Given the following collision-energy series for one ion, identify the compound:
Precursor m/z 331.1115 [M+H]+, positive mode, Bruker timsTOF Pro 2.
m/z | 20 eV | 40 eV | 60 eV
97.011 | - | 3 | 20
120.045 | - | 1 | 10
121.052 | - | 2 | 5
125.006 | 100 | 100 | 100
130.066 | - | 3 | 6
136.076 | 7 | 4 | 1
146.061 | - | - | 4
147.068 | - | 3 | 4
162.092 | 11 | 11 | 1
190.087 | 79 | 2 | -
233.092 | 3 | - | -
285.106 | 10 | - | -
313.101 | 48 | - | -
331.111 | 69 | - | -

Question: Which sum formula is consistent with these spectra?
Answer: C17H18N2O3S
Question: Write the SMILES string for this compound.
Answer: COc1ccccc1N1CCC(NC(=O)c2cc(C)cs2)C1=O
Question: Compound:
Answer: N-[1-(2-methoxyphenyl)-2-oxopyrrolidin-3-yl]-4-methylthiophene-2-carboxamide
